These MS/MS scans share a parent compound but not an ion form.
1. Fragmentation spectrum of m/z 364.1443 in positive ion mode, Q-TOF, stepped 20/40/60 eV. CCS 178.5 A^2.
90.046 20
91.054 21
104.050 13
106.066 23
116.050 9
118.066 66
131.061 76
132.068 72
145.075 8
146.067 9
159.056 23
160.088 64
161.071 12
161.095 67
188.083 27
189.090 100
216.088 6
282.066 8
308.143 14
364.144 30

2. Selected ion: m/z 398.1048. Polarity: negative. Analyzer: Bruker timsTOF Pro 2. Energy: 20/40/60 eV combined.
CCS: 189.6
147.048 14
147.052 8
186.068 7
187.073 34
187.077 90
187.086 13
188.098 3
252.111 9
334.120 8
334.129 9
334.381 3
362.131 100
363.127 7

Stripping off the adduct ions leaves 363.1370 from 364.1443 as [M+H]+, 363.1354 from 398.1048 as [M+Cl]-.
Question: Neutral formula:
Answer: C16H21N5O3S
Question: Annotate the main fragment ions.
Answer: from the [M+H]+ precursor, 118.066 C8H8N+, 106.066 C7H8N+, 104.050 C7H6N+, 91.054 C7H7+, 90.046 C7H6+
Question: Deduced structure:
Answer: O=C(Cn1cnnn1)Nc1cccc(CS(=O)(=O)C2CCCCC2)c1
